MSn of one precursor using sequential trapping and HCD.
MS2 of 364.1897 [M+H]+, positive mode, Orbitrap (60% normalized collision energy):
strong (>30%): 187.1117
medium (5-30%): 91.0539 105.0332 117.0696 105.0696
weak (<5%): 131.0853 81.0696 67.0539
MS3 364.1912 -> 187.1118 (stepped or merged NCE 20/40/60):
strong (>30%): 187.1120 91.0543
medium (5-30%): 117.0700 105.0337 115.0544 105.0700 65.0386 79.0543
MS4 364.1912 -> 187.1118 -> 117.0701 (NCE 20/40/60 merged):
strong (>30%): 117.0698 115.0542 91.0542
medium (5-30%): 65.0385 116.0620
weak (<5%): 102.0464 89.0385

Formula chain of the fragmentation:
C23H26NO3+ -(C10H11NO2)-> C13H15O+ -(C4H6O)-> C9H9+
{"formula": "C23H25NO3", "smiles": "Cc1ccc2c(c1)C(O)(CC(=O)c1ccc(C3CCCCC3)cc1)C(=O)N2"}
